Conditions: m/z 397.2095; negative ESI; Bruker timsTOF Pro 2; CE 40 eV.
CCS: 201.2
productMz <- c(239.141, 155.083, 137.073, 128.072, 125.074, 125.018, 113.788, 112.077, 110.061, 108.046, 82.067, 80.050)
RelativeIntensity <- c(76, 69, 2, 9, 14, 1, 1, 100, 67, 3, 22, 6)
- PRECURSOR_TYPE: [M+HCOO]-
- Neutral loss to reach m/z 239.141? C6H10N2O3
- Suggest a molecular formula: C17H28N4O4
- Substructures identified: urea
- Structure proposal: n1oc(C(NC(=O)NC2CCOC2C)C2CCOCC2)nc1C(C)C
